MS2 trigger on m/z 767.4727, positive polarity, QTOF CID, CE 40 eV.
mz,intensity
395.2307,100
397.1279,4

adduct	[2M+Na]+
formula	C22H32N2O3
fragments	395.2307 C22H32N2NaO3+
